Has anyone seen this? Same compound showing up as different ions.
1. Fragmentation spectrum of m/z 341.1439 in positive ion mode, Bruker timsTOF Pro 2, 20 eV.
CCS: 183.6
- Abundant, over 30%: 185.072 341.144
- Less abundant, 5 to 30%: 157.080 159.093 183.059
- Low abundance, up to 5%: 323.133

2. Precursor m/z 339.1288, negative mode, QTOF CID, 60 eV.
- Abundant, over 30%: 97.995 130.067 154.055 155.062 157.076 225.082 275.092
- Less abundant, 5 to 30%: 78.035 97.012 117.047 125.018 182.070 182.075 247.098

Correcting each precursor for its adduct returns 340.1366 from 341.1439 as [M+H]+; 340.1361 from 339.1288 as [M-H]-.
Formula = C18H20N4OS
Fragments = from the [M-H]- precursor, 182.070 C11H8N3-, 157.076 C10H9N2-, 155.062 C10H7N2-, 97.995 C3H2N2S-, 97.012 C5H5S-
Smiles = CCC(C)c1csc(NC(=O)c2cccn2Cc2ccncc2)n1
